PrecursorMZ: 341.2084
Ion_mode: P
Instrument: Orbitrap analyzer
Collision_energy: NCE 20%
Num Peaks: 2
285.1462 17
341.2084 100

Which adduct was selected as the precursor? [M+H]+
Monoisotopic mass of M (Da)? 340.2012
What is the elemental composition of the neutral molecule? C18H24N6O
Exercise: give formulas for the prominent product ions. 285.1462 C14H17N6O+
What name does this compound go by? 1-(butan-2-yl)-6-methyl-N-(1,3,5-trimethyl-1H-pyrazol-4-yl)-1H-pyrazolo[3,4-b]pyridine-4-carboxamide
Putative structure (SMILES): CCC(C)n1ncc2c(C(=O)Nc3c(C)nn(C)c3C)cc(C)nc21
